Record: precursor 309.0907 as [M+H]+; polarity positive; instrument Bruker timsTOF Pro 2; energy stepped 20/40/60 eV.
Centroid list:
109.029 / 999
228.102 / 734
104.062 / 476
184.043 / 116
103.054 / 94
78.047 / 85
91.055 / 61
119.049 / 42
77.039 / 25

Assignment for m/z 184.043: C8H10NO2S+. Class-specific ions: 91.055 = benzyl/tropylium, 77.039 = phenyl. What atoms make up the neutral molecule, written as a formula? C14H16N2O4S. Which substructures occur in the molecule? amide; sulfonamide; benzene ring; furan. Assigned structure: Cc1occc1C(=O)NCc1ccc(CS(N)(=O)=O)cc1.
